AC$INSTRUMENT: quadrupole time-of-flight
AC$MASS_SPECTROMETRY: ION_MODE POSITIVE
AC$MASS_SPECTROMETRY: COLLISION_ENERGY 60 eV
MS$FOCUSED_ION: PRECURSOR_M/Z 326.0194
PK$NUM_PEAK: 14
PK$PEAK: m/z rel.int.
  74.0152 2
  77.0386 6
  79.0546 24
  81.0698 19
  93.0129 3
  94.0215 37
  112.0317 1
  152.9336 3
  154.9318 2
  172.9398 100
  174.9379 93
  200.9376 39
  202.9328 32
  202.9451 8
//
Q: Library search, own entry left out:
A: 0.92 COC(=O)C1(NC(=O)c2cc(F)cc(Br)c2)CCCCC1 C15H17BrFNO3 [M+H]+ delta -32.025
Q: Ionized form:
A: [M+H-NH3]+
Q: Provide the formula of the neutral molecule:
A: C14H16BrFN2O2
Q: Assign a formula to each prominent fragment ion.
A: 172.9398 C6H3BrF+, 94.0215 C6H3F+, 79.0546 C6H7+
Q: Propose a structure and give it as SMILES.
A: NC(=O)C1(CNC(=O)c2cc(F)cc(Br)c2)CCCC1
